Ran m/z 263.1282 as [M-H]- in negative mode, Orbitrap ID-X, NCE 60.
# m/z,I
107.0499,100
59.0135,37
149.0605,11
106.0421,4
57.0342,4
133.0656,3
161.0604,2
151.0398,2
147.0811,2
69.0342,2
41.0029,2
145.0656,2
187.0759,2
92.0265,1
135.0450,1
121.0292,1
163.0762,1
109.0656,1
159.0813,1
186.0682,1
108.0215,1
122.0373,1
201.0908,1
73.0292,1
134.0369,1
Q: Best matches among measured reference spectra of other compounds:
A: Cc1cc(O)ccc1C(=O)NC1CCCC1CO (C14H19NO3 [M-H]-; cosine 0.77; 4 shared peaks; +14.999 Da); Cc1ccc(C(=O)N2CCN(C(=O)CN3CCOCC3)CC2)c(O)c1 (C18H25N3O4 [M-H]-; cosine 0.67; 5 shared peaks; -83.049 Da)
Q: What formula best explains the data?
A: C15H20O4
Q: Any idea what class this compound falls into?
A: Prenol lipids / Sesquiterpenoids
Q: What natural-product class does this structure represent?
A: Terpenoids > Meroterpenoids
Q: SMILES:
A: c1(C)ccc(C(C)(O)C(=O)C=CC(C)(C)O)c(O)c1
Q: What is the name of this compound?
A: Ligustiphenol
